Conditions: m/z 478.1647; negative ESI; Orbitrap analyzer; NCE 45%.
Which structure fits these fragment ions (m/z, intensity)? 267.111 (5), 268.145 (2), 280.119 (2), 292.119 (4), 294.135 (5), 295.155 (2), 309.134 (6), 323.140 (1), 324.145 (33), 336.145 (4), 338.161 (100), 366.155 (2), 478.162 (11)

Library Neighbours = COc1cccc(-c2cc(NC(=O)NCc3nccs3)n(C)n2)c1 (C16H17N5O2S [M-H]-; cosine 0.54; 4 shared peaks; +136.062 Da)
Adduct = [M-H]-
Neutral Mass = 479.1724
Formula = C25H26ClN5O3
Precursor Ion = C25H25ClN5O3-
Smiles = Cc1cc(N2CCOCC2)cc2[nH]c(-c3c(NCC(O)c4cccc(Cl)c4)cc[nH]c3=O)nc12
